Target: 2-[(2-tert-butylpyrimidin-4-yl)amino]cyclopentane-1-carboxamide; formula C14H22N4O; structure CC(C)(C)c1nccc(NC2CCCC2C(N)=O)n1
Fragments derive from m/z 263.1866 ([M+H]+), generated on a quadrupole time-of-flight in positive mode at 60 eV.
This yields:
strong (>30%): 109.076 122.072 136.087 148.051 162.067 163.074 178.098
medium (5-30%): 105.045 122.035 135.044 135.079 137.094
CCS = 166.8
